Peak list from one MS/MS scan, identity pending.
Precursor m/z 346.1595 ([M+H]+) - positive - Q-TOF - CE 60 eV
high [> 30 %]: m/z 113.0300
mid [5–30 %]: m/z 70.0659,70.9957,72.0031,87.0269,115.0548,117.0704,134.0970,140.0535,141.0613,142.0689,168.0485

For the [M+H]+ case the neutral comes to 346.1595 - 1.0073 = 345.1522 Da.
57 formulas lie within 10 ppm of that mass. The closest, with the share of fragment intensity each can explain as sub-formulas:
C15H24FN3O3S -0.1 ppm, 100%
C16H28NO3PS -1.5 ppm, 100%
C18H23N3O2S +3.3 ppm, 100%
C13H24ClN7S +5.7 ppm, 100%
C15H27N3O2S2 -6.5 ppm, 97%
Equally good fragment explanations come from C18H23N3O2S and C13H24ClN7S. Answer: C18H23N3O2S, with +3.3 ppm error and RDBE 9.
Major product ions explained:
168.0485 C8H10NOS+, loss of C10H14N2O
142.0689 C7H12NS+, loss of C11H12N2O2
141.0613 C7H11NS+, loss of C11H13N2O2
140.0535 C7H10NS+, loss of C11H14N2O2
134.0970 C9H12N+, loss of C9H12N2O2S
117.0704 C9H9+, loss of C9H15N3O2S
115.0548 C9H7+, loss of C9H17N3O2S
113.0300 C5H7NS+, loss of C13H17N2O2
70.0659 C4H8N+, loss of C14H16N2O2S
The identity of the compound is CCCc1nc(C)c(C(=O)NC(C(N)=O)C(C)c2ccccc2)s1, formula C18H23N3O2S.
